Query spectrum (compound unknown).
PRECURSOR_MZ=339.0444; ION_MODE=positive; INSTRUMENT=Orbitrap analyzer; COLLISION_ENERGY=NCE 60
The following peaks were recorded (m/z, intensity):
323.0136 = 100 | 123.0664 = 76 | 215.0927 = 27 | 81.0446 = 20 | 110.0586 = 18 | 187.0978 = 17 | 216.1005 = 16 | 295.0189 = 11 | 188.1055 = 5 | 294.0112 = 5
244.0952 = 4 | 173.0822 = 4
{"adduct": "[M+H]+", "formula": "C13H15BrN4O2", "smiles": "COc1cc(Cc2cnc(N)nc2N)cc(Br)c1OC"}
